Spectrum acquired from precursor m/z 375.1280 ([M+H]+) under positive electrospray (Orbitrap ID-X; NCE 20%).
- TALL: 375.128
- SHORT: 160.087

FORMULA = C18H19FN4O2S
GROUPS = sulfonamide; benzene ring; pyridine; pyrazole; aryl fluoride
SMILES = Cc1cc(F)ccc1S(=O)(=O)NCCn1nc(-c2cccnc2)cc1C
